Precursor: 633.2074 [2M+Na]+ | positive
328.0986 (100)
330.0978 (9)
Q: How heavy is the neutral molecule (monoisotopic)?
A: 305.1086
Q: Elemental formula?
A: C16H19NO3S
Q: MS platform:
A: Bruker timsTOF Pro 2
Q: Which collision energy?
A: 40 eV
Q: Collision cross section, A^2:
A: 253.2
